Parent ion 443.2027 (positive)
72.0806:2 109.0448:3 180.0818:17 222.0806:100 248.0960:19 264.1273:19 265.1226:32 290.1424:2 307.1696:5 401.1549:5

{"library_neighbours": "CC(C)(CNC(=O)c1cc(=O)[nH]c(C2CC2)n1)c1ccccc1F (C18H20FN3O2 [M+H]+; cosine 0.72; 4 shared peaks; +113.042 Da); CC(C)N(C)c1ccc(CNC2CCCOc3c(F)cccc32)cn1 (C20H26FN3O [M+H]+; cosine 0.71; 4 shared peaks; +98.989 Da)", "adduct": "[M+H]+", "candidate_formulas": "C22H27FN6OS (+0.7 ppm), C13H30N8O7S (-0.9 ppm), C19H33F3N2O2S2 (+4.2 ppm), C22H30N6S2 (-4.3 ppm); 89 CHNOPSFCl formulas within 5 ppm", "formula": "C22H27FN6OS", "precursor_ion": "C22H28FN6OS+", "smiles": "CC(C)Sc1nc(N2CCCC2)c2cnn(CCNC(=O)Cc3ccc(F)cc3)c2n1", "instrument": "Orbitrap ID-X", "collision_energy": "NCE 45%"}
